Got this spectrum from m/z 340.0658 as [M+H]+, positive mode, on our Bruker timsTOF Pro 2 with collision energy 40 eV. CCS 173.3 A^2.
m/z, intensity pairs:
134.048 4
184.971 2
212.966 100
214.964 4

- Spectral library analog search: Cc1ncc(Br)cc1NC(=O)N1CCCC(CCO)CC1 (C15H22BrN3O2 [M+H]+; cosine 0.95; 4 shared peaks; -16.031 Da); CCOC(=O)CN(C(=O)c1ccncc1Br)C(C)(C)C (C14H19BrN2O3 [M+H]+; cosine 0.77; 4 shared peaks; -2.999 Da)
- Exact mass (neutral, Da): 339.0582
- Formula: C14H18BrN3O2
- Label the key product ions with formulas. 212.966 C7H6BrN2O+, 134.048 C7H6N2O+
- What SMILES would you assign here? O=C(Nc1cc(Br)cnc1C)N1CCOCC2(CC2)C1
